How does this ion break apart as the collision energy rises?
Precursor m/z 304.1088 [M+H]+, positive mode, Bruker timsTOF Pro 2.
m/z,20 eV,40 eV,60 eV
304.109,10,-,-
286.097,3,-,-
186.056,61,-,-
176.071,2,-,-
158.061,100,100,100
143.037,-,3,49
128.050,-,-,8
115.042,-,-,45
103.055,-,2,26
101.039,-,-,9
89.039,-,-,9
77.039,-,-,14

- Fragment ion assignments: 186.056 C11H8NO2+, 158.061 C10H8NO+, 143.037 C9H5NO+, 115.042 C8H5N+, 77.039 C6H5+
- Predicted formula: C18H13N3O2
- Annotation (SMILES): COc1ccc2nc(C(=O)Nc3ccc(C#N)cc3)ccc2c1
- What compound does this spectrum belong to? N-(4-cyanophenyl)-6-methoxyquinoline-2-carboxamide
